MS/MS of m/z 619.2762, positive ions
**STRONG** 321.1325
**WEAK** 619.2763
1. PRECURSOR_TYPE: [2M+Na]+
2. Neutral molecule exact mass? 298.1430
3. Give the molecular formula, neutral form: C16H18N4O2
4. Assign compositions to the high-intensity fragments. 321.1325 C16H18N4NaO2+
5. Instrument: Bruker timsTOF Pro 2
6. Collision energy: 20 eV
7. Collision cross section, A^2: 249.0
